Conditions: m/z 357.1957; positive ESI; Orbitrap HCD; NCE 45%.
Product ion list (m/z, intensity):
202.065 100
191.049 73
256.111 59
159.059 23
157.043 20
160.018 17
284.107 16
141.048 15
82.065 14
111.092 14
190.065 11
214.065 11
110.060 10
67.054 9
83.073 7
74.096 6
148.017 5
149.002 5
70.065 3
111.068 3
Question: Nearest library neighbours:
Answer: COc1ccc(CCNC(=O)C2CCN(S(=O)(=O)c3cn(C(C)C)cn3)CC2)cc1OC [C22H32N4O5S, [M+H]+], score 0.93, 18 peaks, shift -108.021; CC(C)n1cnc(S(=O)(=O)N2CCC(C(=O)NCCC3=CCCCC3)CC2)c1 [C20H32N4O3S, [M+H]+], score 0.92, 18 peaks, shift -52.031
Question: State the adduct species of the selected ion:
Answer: [M+H]+
Question: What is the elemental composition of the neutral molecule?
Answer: C16H28N4O3S
Question: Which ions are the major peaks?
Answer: 256.111 C11H18N3O2S+, 202.065 C7H12N3O2S+, 191.049 C6H11N2O3S+, 160.018 C4H6N3O2S+, 157.043 C6H9N2OS+
Question: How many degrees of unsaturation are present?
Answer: 5
Question: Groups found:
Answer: amide, sulfonamide, piperidine, imidazole
Question: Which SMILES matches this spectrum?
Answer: CCC(C)NC(=O)C1CCN(S(=O)(=O)c2cn(C(C)C)cn2)CC1
Question: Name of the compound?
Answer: N-(BUTAN-2-YL)-1-{[1-(PROPAN-2-YL)-1H-IMIDAZOL-4-YL]SULFONYL}PIPERIDINE-4-CARBOXAMIDE
